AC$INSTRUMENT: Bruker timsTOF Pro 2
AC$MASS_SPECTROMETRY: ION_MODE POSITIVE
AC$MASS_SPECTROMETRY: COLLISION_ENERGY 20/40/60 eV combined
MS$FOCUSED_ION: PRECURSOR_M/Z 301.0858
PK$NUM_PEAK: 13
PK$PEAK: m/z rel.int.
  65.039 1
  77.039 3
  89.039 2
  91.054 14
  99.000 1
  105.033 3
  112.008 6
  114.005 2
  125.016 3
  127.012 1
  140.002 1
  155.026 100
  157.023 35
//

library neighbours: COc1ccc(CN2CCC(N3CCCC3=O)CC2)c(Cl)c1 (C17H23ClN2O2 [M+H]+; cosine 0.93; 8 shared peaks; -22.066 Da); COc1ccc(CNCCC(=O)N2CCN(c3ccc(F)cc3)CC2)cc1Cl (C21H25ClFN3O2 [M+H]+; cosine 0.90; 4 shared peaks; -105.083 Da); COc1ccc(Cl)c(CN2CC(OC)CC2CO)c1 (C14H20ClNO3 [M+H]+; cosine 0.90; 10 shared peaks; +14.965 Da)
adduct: [M+H]+
formula: C15H13ClN4O
smiles: COc1ccc(Cn2ccnc2-c2cnccn2)c(Cl)c1
name: 2-{1-[(2-chloro-4-methoxyphenyl)methyl]-1H-imidazol-2-yl}pyrazine
